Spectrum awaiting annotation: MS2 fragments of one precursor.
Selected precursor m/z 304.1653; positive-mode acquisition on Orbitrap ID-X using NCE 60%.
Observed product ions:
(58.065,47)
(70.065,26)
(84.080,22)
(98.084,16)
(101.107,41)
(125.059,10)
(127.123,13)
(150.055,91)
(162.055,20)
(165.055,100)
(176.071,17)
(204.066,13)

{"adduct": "[M+H]+", "neutral_mass": "303.1583", "precursor_ion": "C16H22N3O3+", "fragments": "150.055 C8H8NO2+, 101.107 C5H13N2+, 84.080 C5H10N+, 70.065 C4H8N+, 58.065 C3H8N+", "diagnostic_ions": "70.065 = pyrrolinium (proline/pyrrolidine immonium)", "formula": "C16H21N3O3", "rdbe": "8", "groups": "imide, methoxy, tertiary amine, benzene ring, piperazine", "smiles": "COc1cccc(N2C(=O)CC(N3CCN(C)CC3)C2=O)c1"}
